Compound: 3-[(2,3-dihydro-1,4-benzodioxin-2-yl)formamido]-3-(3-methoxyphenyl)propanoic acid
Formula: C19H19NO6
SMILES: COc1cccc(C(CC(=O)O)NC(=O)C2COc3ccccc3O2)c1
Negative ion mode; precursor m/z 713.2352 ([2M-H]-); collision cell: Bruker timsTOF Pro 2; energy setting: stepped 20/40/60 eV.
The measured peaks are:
#m/z	abundance
356.1140	999
194.0828	297
178.0513	180
177.0557	24
135.0449	30
109.0290	29
108.0451	27
